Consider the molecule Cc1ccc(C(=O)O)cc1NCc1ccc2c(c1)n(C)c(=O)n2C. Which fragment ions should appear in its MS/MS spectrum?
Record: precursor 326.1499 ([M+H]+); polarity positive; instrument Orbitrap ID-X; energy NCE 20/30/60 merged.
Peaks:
- Intense (30-100%): 175.0866 [C10H11N2O+]
- Moderate (5-30%): 131.0600 [C8H7N2+],132.0678 [C8H8N2+],161.0706 [C9H9N2O+],163.0865 [C9H11N2O+],164.0705 [C9H10NO2+],176.0942 [C10H12N2O+]
- Faint (0-5%): 127.0865,160.0628 [C9H8N2O+],181.1337,308.1395 [C18H18N3O2+]
